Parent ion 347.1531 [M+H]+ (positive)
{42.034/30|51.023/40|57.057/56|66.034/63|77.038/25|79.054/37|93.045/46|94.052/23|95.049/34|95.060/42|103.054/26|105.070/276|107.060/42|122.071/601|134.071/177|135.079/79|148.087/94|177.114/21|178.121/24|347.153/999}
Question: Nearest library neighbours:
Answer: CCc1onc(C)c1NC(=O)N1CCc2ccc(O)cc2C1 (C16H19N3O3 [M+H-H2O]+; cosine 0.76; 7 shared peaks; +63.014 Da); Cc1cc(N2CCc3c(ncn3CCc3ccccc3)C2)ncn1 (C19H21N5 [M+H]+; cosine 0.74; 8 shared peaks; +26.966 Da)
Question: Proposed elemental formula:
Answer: C17H22N4O2S
Question: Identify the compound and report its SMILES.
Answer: Cc1ccc(N2CC(N(C)S(=O)(=O)CCc3ccccc3)C2)nn1
Question: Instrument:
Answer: Orbitrap ID-X, MSn scans merged into one pseudo-MS2
Question: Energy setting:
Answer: stepped or merged NCE 20/40/45/60
